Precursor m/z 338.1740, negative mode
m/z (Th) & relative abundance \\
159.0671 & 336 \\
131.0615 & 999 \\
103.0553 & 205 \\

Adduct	[M-H]-
Candidate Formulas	C17H21N7O (+1.5 ppm), C14H22FN7O2 (-1.8 ppm), C15H26N5O2P (-3.3 ppm), C14H31ClN3O2P (-8.7 ppm); 34 CHNOPSFCl formulas within 10 ppm
Formula	C17H21N7O
Fragments	159.0671 C8H7N4-
Smiles	n1(C)nc(C)c(NC(=O)C(C)n2nnc(-c3ccc(C)cc3)n2)c1C
Instrument	Bruker timsTOF Pro 2
Collision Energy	40 eV
Ccs	192.6
